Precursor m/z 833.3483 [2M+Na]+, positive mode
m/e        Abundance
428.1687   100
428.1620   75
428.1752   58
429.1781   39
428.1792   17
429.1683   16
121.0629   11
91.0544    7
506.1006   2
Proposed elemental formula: C22H23N5O3. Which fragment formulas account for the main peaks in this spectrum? 428.1687 C22H23N5NaO3+; 91.0544 C7H7+. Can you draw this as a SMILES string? c1ccc(-c2nc3c(c(=O)[nH]c(=O)n3CCCC)n2Cc2ccccc2OC)nc1. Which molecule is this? 3-butyl-7-[(2-methoxyphenyl)methyl]-8-(pyridin-2-yl)-2,3,6,7-tetrahydro-1H-purine-2,6-dione. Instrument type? Bruker timsTOF Pro 2. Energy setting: 40 eV. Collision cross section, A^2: 283.8.
